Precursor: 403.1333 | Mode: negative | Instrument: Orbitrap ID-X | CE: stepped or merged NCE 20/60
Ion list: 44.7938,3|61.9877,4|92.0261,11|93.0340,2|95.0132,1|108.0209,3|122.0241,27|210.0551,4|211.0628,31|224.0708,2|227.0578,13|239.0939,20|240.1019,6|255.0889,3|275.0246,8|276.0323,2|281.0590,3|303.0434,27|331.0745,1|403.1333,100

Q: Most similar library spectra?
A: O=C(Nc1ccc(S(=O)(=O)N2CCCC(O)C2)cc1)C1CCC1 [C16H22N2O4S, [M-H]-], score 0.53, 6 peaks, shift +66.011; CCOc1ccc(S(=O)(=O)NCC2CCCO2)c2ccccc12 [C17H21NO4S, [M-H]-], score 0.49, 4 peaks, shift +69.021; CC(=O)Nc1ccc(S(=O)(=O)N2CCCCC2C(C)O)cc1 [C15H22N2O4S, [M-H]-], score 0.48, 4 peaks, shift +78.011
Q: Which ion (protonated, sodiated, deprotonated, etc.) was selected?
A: [M-H]-
Q: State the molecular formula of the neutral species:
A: C20H24N2O5S
Q: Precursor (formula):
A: C20H23N2O5S-
Q: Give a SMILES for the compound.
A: CCOc1cccc(C(=O)Nc2ccc(S(=O)(=O)NCC3CCCO3)cc2)c1
